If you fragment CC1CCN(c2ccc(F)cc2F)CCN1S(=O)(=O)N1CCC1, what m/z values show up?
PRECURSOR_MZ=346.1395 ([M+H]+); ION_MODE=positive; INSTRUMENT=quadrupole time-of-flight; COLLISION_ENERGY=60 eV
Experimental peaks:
mz: [109.0454, 113.0202, 120.0180, 127.0360, 128.0341, 136.0558, 140.0310, 142.0465, 148.0309, 154.0465, 155.0542, 156.0622, 168.0627, 170.0780, 181.0589, 209.0892]
abundance: [8, 11, 17, 11, 7, 5, 100, 13, 6, 5, 6, 47, 6, 21, 4, 7]
